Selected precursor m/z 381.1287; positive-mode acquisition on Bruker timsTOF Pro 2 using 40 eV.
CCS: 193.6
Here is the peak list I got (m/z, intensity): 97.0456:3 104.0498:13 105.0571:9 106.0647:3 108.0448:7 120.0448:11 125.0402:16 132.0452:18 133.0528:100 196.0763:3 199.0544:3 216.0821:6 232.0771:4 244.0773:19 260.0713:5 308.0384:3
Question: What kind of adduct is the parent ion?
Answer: [M+H]+
Question: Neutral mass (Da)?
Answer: 380.1206
Question: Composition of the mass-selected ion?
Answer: C18H22FN2O4S+
Question: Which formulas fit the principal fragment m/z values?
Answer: 244.0773 C14H11FNO2+; 125.0402 C7H6FO+; 120.0448 C7H6NO+; 105.0571 C7H7N+; 104.0498 C7H6N+
Question: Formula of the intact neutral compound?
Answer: C18H21FN2O4S
Question: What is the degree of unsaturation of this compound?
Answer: 9
Question: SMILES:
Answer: CC(C)N(C)S(=O)(=O)c1ccc(NC(=O)COc2ccccc2F)cc1
